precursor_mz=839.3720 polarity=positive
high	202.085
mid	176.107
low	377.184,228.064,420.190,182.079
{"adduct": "[2M+H]+", "formula": "C22H24F3N3O2", "groups": "amide, urea, benzene ring, trifluoromethyl", "smiles": "C1Cc2cccc(C(F)(F)F)c2CN1C(=O)NCc1cccc(NC(=O)C(C)C)c1", "instrument": "Bruker timsTOF Pro 2", "collision_energy": "60 eV", "ccs": "274.5"}
